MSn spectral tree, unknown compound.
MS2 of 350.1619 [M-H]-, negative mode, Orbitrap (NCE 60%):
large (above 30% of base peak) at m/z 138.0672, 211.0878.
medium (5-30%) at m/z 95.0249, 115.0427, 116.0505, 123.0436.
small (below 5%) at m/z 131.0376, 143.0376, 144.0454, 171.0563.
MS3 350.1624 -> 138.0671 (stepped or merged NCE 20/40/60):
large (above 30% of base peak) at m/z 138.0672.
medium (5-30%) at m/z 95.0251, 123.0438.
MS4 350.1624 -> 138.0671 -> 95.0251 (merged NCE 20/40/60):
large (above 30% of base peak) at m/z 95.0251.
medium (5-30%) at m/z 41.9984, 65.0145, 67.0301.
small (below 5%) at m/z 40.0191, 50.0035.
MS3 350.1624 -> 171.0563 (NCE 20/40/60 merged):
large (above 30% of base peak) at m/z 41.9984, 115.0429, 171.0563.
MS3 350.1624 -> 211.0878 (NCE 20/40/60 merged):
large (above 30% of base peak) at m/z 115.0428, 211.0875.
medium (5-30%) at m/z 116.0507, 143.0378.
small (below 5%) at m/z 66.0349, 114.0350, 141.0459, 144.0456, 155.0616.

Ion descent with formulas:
C19H20N5O2- -(C13H12N2O)-> C6H8N3O- -(C2H5N)-> C4H3N2O-
C19H20N5O2- -(C9H13N3O)-> C10H7N2O-
C19H20N5O2- -(C6H9N3O)-> C13H11N2O-
FORMULA: C19H21N5O2
SMILES: c12ccc(C(=O)N3CCC(Oc4cncc(N(C)C)n4)C3)cc1cc[nH]2
